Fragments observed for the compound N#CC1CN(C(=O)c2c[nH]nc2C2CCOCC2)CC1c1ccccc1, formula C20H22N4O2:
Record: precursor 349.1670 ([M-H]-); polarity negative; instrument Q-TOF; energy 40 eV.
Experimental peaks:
(121.0774, 19),(142.0666, 11),(151.0879, 17),(176.0829, 14),(190.0991, 11),(220.1097, 21),(319.1567, 16),(349.1674, 100)
CCS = 189.3
